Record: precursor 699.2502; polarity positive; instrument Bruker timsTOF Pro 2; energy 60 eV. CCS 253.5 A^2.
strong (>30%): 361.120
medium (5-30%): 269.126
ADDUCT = [2M+Na]+
FORMULA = C16H22N2O4S
FRAGMENTS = 269.126 C14H18N2NaO2+
GROUPS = amide, methoxy, sulfonamide, benzene ring, pyrrolidine
SMILES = COc1ccc(C2CCCN2C(=O)CN2CCCS2(=O)=O)cc1
